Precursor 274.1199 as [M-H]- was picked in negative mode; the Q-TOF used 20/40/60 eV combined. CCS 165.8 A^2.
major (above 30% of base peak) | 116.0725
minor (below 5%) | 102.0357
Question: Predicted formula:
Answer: C14H17N3O3
Question: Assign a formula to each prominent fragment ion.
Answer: 116.0725 C5H10NO2-
Question: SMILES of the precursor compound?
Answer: CCN(C(=O)Cc1cnn2ccccc12)C(C)C(=O)O
